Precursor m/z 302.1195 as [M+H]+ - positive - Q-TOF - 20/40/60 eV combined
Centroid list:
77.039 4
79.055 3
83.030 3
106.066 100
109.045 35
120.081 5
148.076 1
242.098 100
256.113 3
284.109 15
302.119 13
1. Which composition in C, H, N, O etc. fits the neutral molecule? C17H16FNO3
2. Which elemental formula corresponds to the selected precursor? C17H17FNO3+
3. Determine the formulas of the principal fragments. 284.109 C17H15FNO2+, 242.098 C15H13FNO+, 109.045 C7H6F+
4. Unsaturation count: 10
5. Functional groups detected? carboxylic acid, amide, benzene ring, aryl fluoride
6. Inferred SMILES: O=C(O)CCc1ccc(NC(=O)Cc2ccc(F)cc2)cc1
